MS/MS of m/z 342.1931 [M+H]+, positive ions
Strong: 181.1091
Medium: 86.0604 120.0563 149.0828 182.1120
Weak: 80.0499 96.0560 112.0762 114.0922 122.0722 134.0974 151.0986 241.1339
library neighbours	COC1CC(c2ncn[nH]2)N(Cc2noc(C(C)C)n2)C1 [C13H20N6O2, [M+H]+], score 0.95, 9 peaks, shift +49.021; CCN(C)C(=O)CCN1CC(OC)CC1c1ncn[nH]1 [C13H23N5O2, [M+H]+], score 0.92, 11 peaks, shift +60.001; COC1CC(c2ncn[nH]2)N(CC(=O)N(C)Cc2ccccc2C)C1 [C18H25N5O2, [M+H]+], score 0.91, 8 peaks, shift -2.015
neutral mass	341.1852
formula	C18H23N5O2
fragments	181.1091 C8H13N4O+, 149.0828 C7H9N4+, 120.0563 C6H6N3+, 96.0560 C4H6N3+, 86.0604 C4H8NO+
groups	amide, methoxy, tertiary amine, benzene ring, pyrrolidine
smiles	n1cnc(C2CC(OC)CN2CC(=O)N2CCc3ccccc3C2)[nH]1
instrument	Bruker timsTOF Pro 2
collision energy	40 eV
ccs	183.8
